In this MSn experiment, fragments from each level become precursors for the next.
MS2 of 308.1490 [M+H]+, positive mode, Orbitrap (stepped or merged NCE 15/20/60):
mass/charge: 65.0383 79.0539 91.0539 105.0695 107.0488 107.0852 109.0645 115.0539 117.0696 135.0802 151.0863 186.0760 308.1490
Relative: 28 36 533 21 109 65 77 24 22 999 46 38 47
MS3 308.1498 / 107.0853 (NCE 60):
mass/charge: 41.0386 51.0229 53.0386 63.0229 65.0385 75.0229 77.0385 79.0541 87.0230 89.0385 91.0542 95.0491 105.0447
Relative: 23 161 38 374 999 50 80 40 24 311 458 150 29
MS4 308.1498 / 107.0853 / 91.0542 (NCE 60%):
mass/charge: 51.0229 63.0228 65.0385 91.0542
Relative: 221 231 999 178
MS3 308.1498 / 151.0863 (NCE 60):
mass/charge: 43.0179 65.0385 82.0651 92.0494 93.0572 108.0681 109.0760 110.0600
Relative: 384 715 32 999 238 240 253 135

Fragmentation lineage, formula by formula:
C16H22NO5+, minus C8H11NO5 gives C8H11+, minus CH4 gives C7H7+
formula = C16H21NO5
smiles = C1(C(=O)NCc2ccccc2OCC)CC(C)C(C(=O)O)O1
